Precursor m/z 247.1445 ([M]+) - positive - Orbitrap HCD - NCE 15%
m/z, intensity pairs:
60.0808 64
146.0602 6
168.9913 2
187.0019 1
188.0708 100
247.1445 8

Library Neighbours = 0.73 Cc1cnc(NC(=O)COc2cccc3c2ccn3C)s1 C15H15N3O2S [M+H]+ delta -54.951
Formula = C14H19N2O2+
Fragments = 188.0708 C11H10NO2+; 60.0808 C3H10N+
Class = Amino acids, peptides, and analogues
Np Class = Alkaloids / Tryptophan alkaloids
Smiles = C[N+](C)(C)C(Cc1c[nH]c2ccccc12)C(=O)O
Name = Hypaphorine
Main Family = Fabaceae
